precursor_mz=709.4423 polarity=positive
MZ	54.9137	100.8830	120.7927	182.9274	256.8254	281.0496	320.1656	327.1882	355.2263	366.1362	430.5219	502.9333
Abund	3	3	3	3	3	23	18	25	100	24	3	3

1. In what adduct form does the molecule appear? [2M+H]+
2. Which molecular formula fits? C19H26N6O
3. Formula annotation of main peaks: 355.2263 C19H27N6O+
4. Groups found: amide; pyridine; pyrrolidine
5. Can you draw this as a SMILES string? CC1CN(c2ccccn2)CC1C(=O)NCc1nnc(C2CCC2)n1C
6. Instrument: Bruker timsTOF Pro 2
7. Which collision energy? 40 eV
8. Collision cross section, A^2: 248.0
